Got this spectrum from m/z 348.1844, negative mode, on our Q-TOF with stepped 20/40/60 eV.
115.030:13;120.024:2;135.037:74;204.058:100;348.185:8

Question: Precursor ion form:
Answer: [M-H]-
Question: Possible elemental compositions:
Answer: C17H24FN5O2 (+0.8 ppm), C16H31NO5S (-1.8 ppm), C17H29F2NO2S (+8.5 ppm), C9H25F2N7O5 (+9.0 ppm); 27 CHNOPSFCl formulas within 10 ppm
Question: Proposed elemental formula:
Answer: C17H24FN5O2
Question: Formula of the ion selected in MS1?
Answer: C17H23FN5O2-
Question: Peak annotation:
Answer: 204.058 C10H7FN3O-; 135.037 C7H4FN2-; 115.030 C7H3N2-
Question: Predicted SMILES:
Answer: C(CN(C)C(=O)NCCNc1cccc(F)c1C#N)N1CCOCC1
